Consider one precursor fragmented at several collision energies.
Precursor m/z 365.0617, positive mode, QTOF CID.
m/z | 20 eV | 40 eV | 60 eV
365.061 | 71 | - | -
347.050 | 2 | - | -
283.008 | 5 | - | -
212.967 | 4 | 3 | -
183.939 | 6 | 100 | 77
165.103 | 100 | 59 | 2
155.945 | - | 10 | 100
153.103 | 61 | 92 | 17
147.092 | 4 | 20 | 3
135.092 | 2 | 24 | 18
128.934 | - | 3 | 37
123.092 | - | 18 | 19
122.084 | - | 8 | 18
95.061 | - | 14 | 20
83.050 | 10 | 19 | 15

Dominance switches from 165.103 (C9H13N2O+) to 155.945 (C5H3BrN+) across the collision energy range.
adduct: [M+H]+
fragments: 183.939 C6H3BrNO+; 165.103 C9H13N2O+; 155.945 C5H3BrN+; 153.103 C8H13N2O+; 147.092 C9H11N2+; 135.092 C8H11N2+; 123.092 C7H11N2+; 122.084 C7H10N2+
formula: C15H17BrN4O2
smiles: Cn1nccc1C1OCCC1CNC(=O)c1ccncc1Br
